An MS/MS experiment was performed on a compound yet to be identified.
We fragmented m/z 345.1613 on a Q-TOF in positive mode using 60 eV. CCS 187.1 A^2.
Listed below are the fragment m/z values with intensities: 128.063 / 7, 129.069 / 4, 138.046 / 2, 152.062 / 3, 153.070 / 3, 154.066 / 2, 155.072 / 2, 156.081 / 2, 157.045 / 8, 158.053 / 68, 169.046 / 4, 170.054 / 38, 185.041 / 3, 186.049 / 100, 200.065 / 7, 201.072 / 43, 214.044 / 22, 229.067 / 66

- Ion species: [M+H]+
- State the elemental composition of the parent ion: C19H22FN2O3+
- Write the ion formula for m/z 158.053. C11H7F+
- The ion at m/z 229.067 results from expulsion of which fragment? C5H12N2O
- Neutral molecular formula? C19H21FN2O3
- Anyone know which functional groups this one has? amide, methoxy, benzene ring, aryl fluoride
- Proposed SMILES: COc1ccc(-c2ccc(C(=O)NCC(C)(C)C(N)=O)c(F)c2)cc1
- Assigned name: 3-({3-fluoro-4'-methoxy-[1,1'-biphenyl]-4-yl}formamido)-2,2-dimethylpropanamide
